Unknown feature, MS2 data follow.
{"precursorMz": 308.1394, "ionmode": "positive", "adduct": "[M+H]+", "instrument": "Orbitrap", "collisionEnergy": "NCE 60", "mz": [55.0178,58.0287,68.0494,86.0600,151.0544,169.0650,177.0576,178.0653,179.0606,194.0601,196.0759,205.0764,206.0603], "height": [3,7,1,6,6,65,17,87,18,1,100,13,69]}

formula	C18H17N3O2
smiles	CNC(=O)CCNC(=O)c1ccccc1-c1ccccc1C#N
